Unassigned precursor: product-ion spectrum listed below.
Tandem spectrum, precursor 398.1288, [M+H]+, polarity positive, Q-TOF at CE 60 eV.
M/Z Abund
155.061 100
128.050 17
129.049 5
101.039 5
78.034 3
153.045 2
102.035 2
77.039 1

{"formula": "C19H19N5O3S", "smiles": "CCS(=O)(=O)N1CCc2c(ncn(Cc3cn4ccccc4c3C#N)c2=O)C1", "name": "2-{[7-(ethanesulfonyl)-4-oxo-3H,4H,5H,6H,7H,8H-pyrido[3,4-d]pyrimidin-3-yl]methyl}indolizine-1-carbonitrile"}
